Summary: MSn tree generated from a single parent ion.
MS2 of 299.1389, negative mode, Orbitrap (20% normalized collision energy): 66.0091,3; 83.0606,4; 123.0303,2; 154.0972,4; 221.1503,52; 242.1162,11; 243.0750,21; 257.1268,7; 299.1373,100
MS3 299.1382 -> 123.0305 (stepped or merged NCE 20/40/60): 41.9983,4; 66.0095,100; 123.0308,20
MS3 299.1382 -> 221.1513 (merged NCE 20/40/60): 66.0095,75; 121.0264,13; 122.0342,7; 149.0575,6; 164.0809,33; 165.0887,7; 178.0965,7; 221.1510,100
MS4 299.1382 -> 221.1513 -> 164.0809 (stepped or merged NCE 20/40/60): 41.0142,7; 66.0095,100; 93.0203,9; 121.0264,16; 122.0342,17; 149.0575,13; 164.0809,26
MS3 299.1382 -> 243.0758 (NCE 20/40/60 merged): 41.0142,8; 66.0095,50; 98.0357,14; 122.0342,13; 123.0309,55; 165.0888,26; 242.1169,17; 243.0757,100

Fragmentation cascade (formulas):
C12H20ClN6O- -(C2H3ClO)-> C10H17N6- -(C4H9)-> C6H8N6-
C12H20ClN6O- -(C4H8)-> C8H12ClN6O-
ADDUCT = [M-H]-
FORMULA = C12H21ClN6O
SMILES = CCCCN(NC(C)=O)c1nc(Cl)nc(NC(C)C)n1
NAME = Acetic acid N'-butyl-N'-(4-chloro-6-isopropylamino-[1,3,5]triazin-2-yl)-hydrazide
